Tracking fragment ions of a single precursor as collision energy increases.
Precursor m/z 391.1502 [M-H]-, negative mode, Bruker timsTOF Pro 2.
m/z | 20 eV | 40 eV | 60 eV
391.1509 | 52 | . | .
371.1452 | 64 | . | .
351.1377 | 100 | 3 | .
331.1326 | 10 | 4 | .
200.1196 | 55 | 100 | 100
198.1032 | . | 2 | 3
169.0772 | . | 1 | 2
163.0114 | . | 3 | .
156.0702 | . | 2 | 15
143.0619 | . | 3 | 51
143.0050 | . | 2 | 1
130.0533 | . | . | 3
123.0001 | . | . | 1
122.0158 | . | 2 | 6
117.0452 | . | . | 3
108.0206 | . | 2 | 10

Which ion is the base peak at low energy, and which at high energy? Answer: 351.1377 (C18H16FN6O-) and 200.1196 (C12H14N3-), respectively.
1. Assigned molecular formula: C18H19F3N6O
2. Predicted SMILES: O=C(Nc1cnn(CC(F)(F)F)c1)N1CCC(c2c[nH]c3ncccc23)CC1
